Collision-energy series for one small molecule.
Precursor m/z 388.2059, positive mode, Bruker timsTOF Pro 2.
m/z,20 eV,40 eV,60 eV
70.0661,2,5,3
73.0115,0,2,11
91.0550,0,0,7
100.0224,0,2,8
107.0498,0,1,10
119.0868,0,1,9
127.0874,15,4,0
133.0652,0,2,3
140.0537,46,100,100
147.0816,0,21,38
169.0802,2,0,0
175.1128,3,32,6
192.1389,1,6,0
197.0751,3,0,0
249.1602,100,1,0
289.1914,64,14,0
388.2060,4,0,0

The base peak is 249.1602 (C14H21N2O2+) when the collision energy is low and 140.0537 (C7H10NS+) when it is high.
Adduct	[M+H]+
Fragments	289.1914 C17H25N2O2+; 249.1602 C14H21N2O2+; 175.1128 C12H15O+; 147.0816 C10H11O+; 140.0537 C7H10NS+; 127.0874 C6H11N2O+
Formula	C21H29N3O2S
Smiles	C(C)Oc1ccc(C2CCCN2C(=O)CNC(C)(C)c2ncc(C)s2)cc1
